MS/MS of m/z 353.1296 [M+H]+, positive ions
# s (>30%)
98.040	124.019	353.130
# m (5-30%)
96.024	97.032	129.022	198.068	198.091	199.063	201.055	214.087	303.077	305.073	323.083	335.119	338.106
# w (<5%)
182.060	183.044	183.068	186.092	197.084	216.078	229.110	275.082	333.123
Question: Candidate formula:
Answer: C20H17FN2O3
Question: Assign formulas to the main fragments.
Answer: 214.087 C13H12NO2+; 124.019 C6H3FNO+; 98.040 C5H5FN+; 97.032 C5H4FN+; 96.024 C5H3FN+
Question: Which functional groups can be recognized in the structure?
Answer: amide; methoxy; benzene ring; pyridine; aryl fluoride
Question: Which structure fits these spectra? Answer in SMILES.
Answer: COc1ccc(OC)c(-c2ccc(NC(=O)c3ccncc3F)cc2)c1
Question: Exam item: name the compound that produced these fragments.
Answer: Synta66
Question: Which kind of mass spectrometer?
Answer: Orbitrap ID-X
Question: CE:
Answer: NCE 20/45/60 merged
